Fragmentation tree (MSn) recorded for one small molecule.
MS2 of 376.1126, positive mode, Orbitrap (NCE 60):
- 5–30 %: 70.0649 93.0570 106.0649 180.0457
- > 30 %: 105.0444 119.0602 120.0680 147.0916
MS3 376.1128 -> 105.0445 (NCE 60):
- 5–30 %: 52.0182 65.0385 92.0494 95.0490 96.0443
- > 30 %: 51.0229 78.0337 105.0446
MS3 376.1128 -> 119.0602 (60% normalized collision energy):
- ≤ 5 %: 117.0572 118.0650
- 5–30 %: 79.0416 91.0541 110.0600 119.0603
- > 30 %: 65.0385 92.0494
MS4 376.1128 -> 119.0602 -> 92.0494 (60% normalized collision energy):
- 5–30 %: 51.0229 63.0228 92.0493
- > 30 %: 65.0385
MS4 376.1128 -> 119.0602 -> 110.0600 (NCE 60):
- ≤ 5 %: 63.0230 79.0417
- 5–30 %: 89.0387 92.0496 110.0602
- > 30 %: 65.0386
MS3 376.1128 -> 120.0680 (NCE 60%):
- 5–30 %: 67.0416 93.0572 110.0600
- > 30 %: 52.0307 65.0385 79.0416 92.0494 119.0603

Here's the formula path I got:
C18H19FN3O3S+ -(C12H14FNO3S)-> C6H5N2+
C18H19FN3O3S+ -(C11H12FNO3S)-> C7H7N2+ -(CHN)-> C6H6N+
C18H19FN3O3S+ -(C11H11FNO3S)-> C7H8N2+
adduct	[M+H]+
formula	C18H18FN3O3S
smiles	n1cccc(C2CCCN2S(=O)(=O)c2cc3c(cc2F)NC(=O)CC3)c1
